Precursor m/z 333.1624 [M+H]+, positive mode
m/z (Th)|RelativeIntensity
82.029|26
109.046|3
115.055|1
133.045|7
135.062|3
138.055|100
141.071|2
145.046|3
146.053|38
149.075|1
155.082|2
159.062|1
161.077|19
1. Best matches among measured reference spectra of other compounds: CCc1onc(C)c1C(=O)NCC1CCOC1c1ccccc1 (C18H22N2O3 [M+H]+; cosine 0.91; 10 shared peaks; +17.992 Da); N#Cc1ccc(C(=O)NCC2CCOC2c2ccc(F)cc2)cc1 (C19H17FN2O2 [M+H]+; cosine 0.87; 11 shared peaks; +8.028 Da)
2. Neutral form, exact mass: 332.1536
3. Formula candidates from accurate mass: C15H22F2N2O4 (+1.1 ppm), C26H20 (-4.1 ppm), C18H21FN2O3 (+4.5 ppm), C15H22F6O (-7.1 ppm), C15H23ClF2N4 (-8.5 ppm); 53 CHNOPSFCl formulas within 10 ppm
4. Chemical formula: C18H21FN2O3
5. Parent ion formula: C18H22FN2O3+
6. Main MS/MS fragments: 146.053 C10H7F+, 138.055 C7H8NO2+, 82.029 C4H4NO+
7. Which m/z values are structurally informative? 109.046 = fluorobenzyl
8. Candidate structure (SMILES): CCc1onc(C)c1C(=O)NCC1CCOC1c1ccc(F)cc1
9. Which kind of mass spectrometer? Bruker timsTOF Pro 2
10. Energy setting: 40 eV
11. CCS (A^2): 179.2
